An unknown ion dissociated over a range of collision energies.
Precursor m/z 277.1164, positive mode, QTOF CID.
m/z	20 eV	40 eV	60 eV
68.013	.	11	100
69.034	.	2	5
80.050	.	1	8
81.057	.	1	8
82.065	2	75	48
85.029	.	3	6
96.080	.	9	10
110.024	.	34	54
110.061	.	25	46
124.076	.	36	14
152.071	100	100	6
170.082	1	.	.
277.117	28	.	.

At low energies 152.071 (C8H10NO2+) dominates the spectrum; 68.013 (C3H2NO+) does so at high energies.
Adduct: [M+H]+
Formula: C12H15F3N2O2
Smiles: Cc1oc(C(C)C)nc1C(=O)N1CC(C(F)(F)F)C1
